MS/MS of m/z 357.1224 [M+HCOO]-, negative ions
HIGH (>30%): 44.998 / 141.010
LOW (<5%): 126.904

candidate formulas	C15H21ClN2O3 (+0.4 ppm), C14H21N2O4P (+1.0 ppm), C16H16F4N2 (-2.4 ppm), C11H22FN2O5P (-2.7 ppm), C13H25FO3S2 (+4.1 ppm); 19 CHNOPSFCl formulas within 5 ppm
formula	C15H21ClN2O3
rdbe	6
groups	amide; benzene ring; morpholine; aryl chloride
smiles	Cc1cc(Cl)ccc1OCCCC(=O)NN1CCOCC1
instrument	Orbitrap ID-X
collision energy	NCE 60%
